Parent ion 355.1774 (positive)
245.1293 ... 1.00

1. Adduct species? [M+H]+
2. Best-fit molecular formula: C19H22N4O3
3. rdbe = 11
4. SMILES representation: CC1OCCN(CCOc2ccccc2C#N)C1c1nc(C2CC2)no1
5. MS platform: Bruker timsTOF Pro 2
6. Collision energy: 20 eV
7. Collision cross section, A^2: 178.8
